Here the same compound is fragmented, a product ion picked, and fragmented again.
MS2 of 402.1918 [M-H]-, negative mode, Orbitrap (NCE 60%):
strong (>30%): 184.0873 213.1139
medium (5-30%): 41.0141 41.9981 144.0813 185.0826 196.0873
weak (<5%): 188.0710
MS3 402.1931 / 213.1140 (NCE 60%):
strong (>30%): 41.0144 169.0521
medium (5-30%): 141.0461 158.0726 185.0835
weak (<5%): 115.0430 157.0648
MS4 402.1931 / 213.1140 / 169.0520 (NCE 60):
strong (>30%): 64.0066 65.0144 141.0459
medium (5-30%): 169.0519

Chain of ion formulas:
C23H24N5O2-, minus C11H11NO2 gives C12H13N4-, minus C3H8 gives C9H5N4-
1. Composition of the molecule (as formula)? C23H25N5O2
2. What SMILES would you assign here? C(=O)(NCC(=O)N1CCCC1c1nc(-c2ccccc2)n[nH]1)c1cc(C)cc(C)c1
3. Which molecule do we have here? 3,5-dimethyl-N-{2-oxo-2-[2-(3-phenyl-1H-1,2,4-triazol-5-yl)pyrrolidin-1-yl]ethyl}benzamide
